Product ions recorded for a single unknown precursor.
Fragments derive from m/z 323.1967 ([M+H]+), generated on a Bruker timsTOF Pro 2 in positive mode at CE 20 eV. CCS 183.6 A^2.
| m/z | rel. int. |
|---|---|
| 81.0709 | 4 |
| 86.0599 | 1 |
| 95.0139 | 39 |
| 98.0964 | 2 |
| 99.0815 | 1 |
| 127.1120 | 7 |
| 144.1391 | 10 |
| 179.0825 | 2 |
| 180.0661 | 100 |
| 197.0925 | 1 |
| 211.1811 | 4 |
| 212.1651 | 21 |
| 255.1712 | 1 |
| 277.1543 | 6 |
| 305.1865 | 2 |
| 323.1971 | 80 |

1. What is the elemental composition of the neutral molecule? C17H26N2O4
2. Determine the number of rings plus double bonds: 6
3. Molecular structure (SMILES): CCOC1CC(NC(=O)CCCNC(=O)c2ccco2)C1(C)C
